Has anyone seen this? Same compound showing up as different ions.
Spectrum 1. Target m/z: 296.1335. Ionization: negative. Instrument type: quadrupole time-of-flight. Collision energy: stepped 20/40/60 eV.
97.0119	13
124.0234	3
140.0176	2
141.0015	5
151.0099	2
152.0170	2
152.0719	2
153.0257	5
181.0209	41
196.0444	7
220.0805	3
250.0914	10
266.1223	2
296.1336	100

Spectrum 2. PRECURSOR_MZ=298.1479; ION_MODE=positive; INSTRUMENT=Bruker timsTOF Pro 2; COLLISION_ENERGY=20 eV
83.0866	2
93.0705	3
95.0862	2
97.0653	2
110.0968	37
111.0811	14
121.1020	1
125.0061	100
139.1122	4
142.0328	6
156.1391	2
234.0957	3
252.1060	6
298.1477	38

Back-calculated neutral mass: 297.1408 from 296.1335 as [M-H]-, 297.1406 from 298.1479 as [M+H]+.
Question: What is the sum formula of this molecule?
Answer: C15H23NO3S
Question: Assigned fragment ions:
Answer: from the [M+H]+ precursor, 252.1060 C13H18NO2S+, 142.0328 C6H8NOS+, 125.0061 C6H5OS+, 111.0811 C7H11O+, 110.0968 C7H12N+
Question: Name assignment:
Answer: N-[3-ethoxy-1-(hydroxymethyl)-2,2-dimethylcyclobutyl]-4-methylthiophene-3-carboxamide
Question: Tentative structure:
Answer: CCOC1CC(CO)(NC(=O)c2cscc2C)C1(C)C
